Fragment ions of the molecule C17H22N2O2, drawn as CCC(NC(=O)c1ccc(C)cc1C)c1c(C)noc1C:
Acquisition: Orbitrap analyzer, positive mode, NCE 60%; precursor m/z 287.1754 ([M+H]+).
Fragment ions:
large (over 30%) | 96.0811 [C6H10N+] 133.0654 [C9H9O+] 105.0703 [C8H9+] 43.0180 81.0575 [C5H7N+] 79.0544 107.0859 [C8H11+] 56.0496 [C3H6N+]
medium (5 to 30%) | 95.0733 [C6H9N+] 94.0654 [C6H8N+] 95.0495 [C6H7O+] 80.0497 [C5H6N+] 42.0340 68.0496 [C4H6N+] 123.0809 [C8H11O+] 55.0544
